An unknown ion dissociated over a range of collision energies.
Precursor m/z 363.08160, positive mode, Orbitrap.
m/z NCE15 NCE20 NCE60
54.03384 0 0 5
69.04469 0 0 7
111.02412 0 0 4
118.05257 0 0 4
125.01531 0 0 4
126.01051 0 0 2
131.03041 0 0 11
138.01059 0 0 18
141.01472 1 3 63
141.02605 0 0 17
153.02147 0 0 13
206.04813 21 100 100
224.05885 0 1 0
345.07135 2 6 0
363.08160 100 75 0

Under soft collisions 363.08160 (C17H14ClF2N4O+) leads; under hard collisions 206.04813 (C10H9ClN3+) leads.
ADDUCT	[M+H]+
FRAGMENTS	206.04813 C10H9ClN3+, 141.01472 C7H3F2O+
FORMULA	C17H13ClF2N4O
SMILES	O=C(NCCc1nc(-c2ccc(Cl)cc2)n[nH]1)c1cc(F)cc(F)c1
